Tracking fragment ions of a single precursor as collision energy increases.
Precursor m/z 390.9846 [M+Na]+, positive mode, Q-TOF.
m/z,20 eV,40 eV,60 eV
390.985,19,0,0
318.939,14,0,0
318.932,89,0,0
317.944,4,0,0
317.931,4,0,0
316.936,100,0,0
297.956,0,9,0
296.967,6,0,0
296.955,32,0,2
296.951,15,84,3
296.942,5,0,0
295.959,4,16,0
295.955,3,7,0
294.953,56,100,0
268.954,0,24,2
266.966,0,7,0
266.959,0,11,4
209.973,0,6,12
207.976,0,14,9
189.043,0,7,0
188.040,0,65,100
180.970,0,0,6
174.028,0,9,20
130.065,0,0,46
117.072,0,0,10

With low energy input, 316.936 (C11H7BrN2NaOS+) is the prominent product ion; with high energy input, 188.040 (C10H8N2S+) is.
{"formula": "C13H13BrN4O2S", "smiles": "CNC(=O)NC(=O)CSc1nccn1-c1ccc(Br)cc1"}
